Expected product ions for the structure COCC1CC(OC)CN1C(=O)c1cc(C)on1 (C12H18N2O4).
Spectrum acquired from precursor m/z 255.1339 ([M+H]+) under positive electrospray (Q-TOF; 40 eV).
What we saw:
ABUNDANT [above 30% of base peak]	110.0246
LESS ABUNDANT [5-30%]	108.0451, 80.0502, 223.1082, 97.0656
LOW ABUNDANCE [below 5%]	84.0449, 149.0711, 82.0655, 191.0823, 98.0607, 167.0459, 82.0418
CCS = 153.0
